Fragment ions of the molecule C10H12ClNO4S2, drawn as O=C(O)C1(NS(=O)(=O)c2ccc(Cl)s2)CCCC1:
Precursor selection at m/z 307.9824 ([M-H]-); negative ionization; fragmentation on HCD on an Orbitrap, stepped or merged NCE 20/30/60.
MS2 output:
**strong (over 30%)** 80.9799 [C4HS-] 116.9566 [C4H2ClS-] 159.9526 [C4H2NO2S2-] 180.9185 [C4H2ClO2S2-] 195.9293 [C4H3ClNO2S2-] 307.9819 [C10H11ClNO4S2-]
**medium (5 to 30%)** 77.9650 [NO2S-]
